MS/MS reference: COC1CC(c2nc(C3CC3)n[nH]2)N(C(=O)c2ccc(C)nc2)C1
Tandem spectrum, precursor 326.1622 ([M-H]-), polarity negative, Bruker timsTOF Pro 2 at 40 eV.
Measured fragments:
117.046 100
146.072 78
158.072 38
135.057 29
148.087 24
92.051 13
134.072 9
122.072 8
178.097 6
147.080 5
173.084 5
201.076 5
175.099 5
190.101 4
132.055 4
Ion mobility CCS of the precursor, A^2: 183.3
